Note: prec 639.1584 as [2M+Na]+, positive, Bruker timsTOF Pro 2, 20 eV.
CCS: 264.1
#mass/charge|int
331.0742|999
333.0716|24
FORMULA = C14H14ClFN4O
RDBE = 9
